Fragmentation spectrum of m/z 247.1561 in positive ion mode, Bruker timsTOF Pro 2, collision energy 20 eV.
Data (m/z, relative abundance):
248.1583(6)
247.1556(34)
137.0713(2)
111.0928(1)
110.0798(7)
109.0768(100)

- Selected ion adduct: [M+H]+
- How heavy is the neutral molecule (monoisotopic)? 246.1481
- What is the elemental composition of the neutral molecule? C13H18N4O
- Putative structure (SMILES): c1(C(C)c2cnn(C)c2)nc(C2(CC)CC2)no1
- Best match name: 3-(1-ethylcyclopropyl)-5-[1-(1-methyl-1H-pyrazol-4-yl)ethyl]-1,2,4-oxadiazole
